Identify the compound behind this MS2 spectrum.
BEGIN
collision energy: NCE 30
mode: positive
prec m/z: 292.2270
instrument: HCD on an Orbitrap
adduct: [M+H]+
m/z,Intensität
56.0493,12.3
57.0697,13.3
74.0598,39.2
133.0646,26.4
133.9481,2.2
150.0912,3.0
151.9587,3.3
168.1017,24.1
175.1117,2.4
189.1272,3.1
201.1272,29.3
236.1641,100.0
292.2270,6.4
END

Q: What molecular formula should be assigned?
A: C18H29NO2
Q: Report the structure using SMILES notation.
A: CC(C)(C)NCC(O)COc1ccccc1C1CCCC1
Q: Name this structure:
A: penbutolol
